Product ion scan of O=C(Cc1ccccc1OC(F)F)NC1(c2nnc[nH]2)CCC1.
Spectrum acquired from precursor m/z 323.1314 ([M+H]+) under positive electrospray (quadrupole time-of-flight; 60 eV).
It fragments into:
78.0345 <44%>;
79.0553 <4%>;
80.0504 <6%>;
82.0408 <14%>;
83.0300 <21%>;
95.0611 <27%>;
96.0589 <5%>;
107.0486 <53%>;
109.0454 <98%>;
110.0719 <4%>;
120.0561 <10%>;
122.0718 <100%>
